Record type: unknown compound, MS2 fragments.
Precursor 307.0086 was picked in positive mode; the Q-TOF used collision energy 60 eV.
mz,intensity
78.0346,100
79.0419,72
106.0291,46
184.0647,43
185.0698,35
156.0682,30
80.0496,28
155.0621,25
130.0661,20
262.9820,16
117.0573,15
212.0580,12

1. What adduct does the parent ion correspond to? [M+H]+
2. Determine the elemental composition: C13H11BrN2O2
3. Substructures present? amide, methoxy, benzene ring, pyridine, aryl bromide
4. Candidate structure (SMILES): COc1cc(NC(=O)c2cccnc2)ccc1Br
